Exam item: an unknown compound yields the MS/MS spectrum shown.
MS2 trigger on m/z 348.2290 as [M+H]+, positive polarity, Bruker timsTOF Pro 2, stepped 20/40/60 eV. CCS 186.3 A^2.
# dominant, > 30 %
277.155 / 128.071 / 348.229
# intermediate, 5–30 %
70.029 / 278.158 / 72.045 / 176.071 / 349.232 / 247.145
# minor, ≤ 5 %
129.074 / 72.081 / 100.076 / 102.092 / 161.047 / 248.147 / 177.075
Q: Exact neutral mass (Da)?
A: 347.2209
Q: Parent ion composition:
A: C19H30N3O3+
Q: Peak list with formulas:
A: 277.155 C15H21N2O3+, 176.071 C10H10NO2+, 128.071 C6H10NO2+, 72.045 C3H6NO+, 70.029 C3H4NO+
Q: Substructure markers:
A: 100.076 = methylene-morpholinium
Q: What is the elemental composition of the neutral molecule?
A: C19H29N3O3
Q: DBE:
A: 7
Q: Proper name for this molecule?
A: (3R)-N-[2-(2-methoxyphenyl)-2-(pyrrolidin-1-yl)ethyl]-3-methylmorpholine-4-carboxamide
Q: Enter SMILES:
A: C1(C)COCCN1C(=O)NCC(c1ccccc1OC)N1CCCC1
